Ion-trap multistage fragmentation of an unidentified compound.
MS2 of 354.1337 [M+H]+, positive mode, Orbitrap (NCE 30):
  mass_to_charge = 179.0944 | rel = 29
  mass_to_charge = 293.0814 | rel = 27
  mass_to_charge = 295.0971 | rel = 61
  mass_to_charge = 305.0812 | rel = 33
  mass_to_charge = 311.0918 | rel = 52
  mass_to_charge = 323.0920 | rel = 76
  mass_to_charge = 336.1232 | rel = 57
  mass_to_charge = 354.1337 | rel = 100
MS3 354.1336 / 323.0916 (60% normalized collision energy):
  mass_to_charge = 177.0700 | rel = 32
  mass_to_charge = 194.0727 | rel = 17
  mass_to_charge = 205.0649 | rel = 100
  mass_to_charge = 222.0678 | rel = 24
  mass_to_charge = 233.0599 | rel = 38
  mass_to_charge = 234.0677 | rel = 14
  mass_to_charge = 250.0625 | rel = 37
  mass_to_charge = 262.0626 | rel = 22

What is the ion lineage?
C20H20NO5+, minus CH5N gives C19H15O5+
formula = C20H19NO5
np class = Alkaloids / Tyrosine alkaloids / Aporphine alkaloids
smiles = C1Cc2cc(OC)c(O)cc2C2(Cc3ccc4c(c3C2=O)OCO4)N1C
name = Parfumine
